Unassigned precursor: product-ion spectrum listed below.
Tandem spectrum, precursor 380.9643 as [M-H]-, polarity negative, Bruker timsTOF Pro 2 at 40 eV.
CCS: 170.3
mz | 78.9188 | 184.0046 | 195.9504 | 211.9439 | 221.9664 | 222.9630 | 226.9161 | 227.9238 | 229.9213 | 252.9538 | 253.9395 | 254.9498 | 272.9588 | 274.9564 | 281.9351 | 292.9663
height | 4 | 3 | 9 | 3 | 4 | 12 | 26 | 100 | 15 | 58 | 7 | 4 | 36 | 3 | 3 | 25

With [M-H]- as the ion type, we get M = 380.9643 + 1.0073 = 381.9716.
Elemental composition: C11H10BrF3N4OS, +1.3 ppm, RDBE 7.
The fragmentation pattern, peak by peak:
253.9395 C8H5BrN3S-, loss of C3H4F3NO
227.9238 C6H3BrN3S-, loss of C5H6F3NO
195.9504 C6H3BrN3-, loss of C5H6F3NOS
78.9188 Br-, loss of C11H9F3N4OS; bromide
Result: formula C11H10BrF3N4OS, SMILES CC(Sc1nc2cc(Br)cnc2[nH]1)C(=O)NCC(F)(F)F
